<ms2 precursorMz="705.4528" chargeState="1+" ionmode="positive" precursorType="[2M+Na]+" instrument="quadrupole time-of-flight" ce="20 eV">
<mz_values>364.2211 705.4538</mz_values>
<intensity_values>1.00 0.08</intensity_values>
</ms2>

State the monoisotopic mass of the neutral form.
341.2315
Provide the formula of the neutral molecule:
C17H31N3O4
